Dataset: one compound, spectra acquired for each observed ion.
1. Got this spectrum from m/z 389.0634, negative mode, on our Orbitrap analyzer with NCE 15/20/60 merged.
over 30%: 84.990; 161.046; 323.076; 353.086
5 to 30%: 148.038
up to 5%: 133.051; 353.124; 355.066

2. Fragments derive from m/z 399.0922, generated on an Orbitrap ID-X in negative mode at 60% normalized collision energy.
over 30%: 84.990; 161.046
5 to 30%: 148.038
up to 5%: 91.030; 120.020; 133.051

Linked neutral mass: 354.0940 from 389.0634 as [M+Cl]-, 354.0940 from 399.0922 as [M+HCOO]-
1. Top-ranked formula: C15H13F3N4O3
2. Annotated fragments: from the [M+Cl]- precursor, 353.086 C15H12F3N4O3-; 323.076 C14H10F3N4O2-; 161.046 C7H5N4O-; 84.990 CF3O-
3. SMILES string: Cc1noc2ncnc(NC(CO)c3ccccc3OC(F)(F)F)c12
